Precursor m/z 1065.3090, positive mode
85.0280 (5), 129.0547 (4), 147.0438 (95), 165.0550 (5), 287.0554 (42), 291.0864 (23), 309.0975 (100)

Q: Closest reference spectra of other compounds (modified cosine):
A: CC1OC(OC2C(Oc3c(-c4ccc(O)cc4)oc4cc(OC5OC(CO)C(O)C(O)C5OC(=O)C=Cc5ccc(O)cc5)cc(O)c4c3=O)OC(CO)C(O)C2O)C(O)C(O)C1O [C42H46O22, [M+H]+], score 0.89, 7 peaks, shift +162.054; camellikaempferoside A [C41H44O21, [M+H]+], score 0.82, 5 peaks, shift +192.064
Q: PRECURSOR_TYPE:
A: [M+H]+
Q: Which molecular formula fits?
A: C48H56O27
Q: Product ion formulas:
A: 165.0550 C9H9O3+; 147.0438 C9H7O2+; 85.0280 C4H5O2+
Q: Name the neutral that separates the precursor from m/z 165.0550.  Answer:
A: C39H48O24
Q: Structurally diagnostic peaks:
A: 147.0438 = coumaroyl acylium
Q: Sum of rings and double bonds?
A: 21
Q: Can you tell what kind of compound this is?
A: Flavonoid glycosides
Q: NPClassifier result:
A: Shikimates and Phenylpropanoids > Flavonoids > Flavonols
Q: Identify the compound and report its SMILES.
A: CC1OC(OC2C(Oc3c(-c4ccc(O)cc4)oc4cc(OC5OC(CO)C(O)C(OC6OC(CO)C(O)C(O)C6O)C5OC(=O)C=Cc5ccc(O)cc5)cc(O)c4c3=O)OC(CO)C(O)C2O)C(O)C(O)C1O
Q: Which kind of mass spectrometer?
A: Orbitrap ID-X
Q: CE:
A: NCE 20
